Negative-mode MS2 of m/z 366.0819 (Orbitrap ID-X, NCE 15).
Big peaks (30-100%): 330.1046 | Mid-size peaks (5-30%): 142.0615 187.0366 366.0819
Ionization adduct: [M+Cl]-
Formula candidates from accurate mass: C11H17N5O7 (-0.9 ppm), C17H15F2N3O2 (-2.2 ppm), C13H24Cl2FNO3 (+2.3 ppm), C12H24ClFNO4P (+2.9 ppm), C12H21N5O2S2 (-3.5 ppm); 32 CHNOPSFCl formulas within 5 ppm
Elemental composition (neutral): C12H21N5O2S2
Annotate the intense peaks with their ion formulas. 330.1046 C12H20N5O2S2-, 187.0366 C7H11N2S2-, 142.0615 C5H8N3O2-
Chemical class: Organoheterocyclic compounds > Azoles > Thiazoles
Q: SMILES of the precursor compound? CNC(=C[N+](=O)[O-])NCCSCc1csc(CN(C)C)n1
Identify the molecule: Axid Ar
